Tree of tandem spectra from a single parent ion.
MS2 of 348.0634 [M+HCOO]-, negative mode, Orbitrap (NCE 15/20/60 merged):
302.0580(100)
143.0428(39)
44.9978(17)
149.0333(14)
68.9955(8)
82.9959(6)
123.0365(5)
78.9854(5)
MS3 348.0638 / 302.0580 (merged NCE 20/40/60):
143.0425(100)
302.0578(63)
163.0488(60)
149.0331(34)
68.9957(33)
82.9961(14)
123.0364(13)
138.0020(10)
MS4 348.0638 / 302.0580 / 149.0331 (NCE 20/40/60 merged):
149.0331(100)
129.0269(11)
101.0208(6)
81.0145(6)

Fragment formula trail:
C13H13F3N3O3S-, minus CH2O2 gives C12H11F3N3OS-, minus C7H7NOS gives C5H4F3N2-
1. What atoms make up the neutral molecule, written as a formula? C12H12F3N3OS
2. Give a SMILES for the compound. N(Cc1cccs1)C(=O)Cn1nc(C(F)(F)F)cc1C
